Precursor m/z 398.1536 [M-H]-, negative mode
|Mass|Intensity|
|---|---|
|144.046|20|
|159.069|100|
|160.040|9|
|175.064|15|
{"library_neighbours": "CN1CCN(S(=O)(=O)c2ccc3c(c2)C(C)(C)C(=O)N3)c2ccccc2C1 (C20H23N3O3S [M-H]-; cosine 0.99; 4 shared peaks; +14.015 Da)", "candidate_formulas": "C21H25N3O3S (-2.0 ppm), C16H28F3N3OS2 (-4.3 ppm), C18H26ClF4NO2 (+5.2 ppm), C10H26Cl2F3N9 (-7.9 ppm); 112 CHNOPSFCl formulas within 10 ppm", "formula": "C21H25N3O3S", "fragments": "159.069 C10H9NO-; 144.046 C9H6NO-", "rdbe": "11", "smiles": "CC1CN(C)c2ccccc2N(S(=O)(=O)c2ccc3c(c2)C(C)(C)C(=O)N3)C1", "instrument": "Bruker timsTOF Pro 2", "collision_energy": "60 eV", "ccs": "192.9"}
